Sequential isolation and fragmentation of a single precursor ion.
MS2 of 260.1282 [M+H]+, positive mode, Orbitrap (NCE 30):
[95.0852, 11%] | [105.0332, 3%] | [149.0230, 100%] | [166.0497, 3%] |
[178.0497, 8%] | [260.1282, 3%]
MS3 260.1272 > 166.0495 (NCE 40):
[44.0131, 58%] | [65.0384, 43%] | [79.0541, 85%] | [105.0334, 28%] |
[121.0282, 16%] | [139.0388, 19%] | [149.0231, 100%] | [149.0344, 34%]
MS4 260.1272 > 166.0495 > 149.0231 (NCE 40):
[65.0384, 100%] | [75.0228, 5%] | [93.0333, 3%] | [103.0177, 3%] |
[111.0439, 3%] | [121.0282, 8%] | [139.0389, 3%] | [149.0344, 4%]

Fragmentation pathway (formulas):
C15H18NO3+ -(C7H10)-> C8H8NO3+ -(H3N)-> C8H5O3+
- State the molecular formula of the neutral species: C15H17NO3
- Putative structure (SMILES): C1C2C(CN1C(=O)c1ccc(C(=O)O)cc1)C2(C)C
